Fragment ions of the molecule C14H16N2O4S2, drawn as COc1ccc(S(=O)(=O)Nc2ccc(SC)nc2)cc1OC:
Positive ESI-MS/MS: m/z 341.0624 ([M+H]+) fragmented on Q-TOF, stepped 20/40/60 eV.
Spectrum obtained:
tall (over 30%): [341.0631; 140.0407; 125.0173]
medium (5 to 30%): [139.0337; 127.0130; 113.0299; 98.0064; 81.0447]
short (up to 5%): [142.0367; 112.0219; 92.0371; 70.9950]
